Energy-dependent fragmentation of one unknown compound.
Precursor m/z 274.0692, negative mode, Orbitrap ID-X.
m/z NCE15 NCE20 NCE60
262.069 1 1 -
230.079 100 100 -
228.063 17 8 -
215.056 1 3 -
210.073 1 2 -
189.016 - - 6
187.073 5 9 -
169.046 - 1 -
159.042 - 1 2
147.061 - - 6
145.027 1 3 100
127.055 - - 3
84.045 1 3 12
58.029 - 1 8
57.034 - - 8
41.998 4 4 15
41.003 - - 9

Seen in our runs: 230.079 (C11H11F3NO-) tops the low-energy scan, 145.027 (C7H4F3-) tops the high-energy scan.
- Adduct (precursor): [M-H]-
- What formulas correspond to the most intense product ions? 230.079 C11H11F3NO-, 228.063 C11H9F3NO-, 145.027 C7H4F3-, 84.045 C4H6NO-, 41.998 CNO-
- Which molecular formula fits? C12H12F3NO3
- Structure, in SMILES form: CC(=O)NC(C)(C(=O)O)c1cccc(C(F)(F)F)c1
